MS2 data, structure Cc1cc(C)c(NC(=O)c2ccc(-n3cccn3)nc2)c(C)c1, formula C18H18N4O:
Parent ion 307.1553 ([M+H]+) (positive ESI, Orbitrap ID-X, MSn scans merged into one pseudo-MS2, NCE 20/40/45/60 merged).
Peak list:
{"mz_values": [63.0228, 90.0337, 117.0446, 135.0552, 144.0555, 146.0712, 172.0505, 307.1555],
 "intensity_values": [135, 251, 316, 99, 190, 91, 872, 1000]}
